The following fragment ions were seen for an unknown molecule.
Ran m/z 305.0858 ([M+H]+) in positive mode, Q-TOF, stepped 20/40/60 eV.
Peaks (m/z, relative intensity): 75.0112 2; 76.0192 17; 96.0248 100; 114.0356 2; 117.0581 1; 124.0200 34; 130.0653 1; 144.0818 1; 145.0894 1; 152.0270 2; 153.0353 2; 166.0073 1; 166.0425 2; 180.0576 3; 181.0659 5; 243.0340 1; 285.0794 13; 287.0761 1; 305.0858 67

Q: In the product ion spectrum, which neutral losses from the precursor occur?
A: FH (hydrogen fluoride) to 285.0794
Q: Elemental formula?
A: C16H14ClFN2O
Q: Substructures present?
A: amide; benzene ring; pyridine; aryl fluoride; aryl chloride
Q: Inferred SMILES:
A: O=C(c1ncccc1F)N1CCCCc2cc(Cl)ccc21
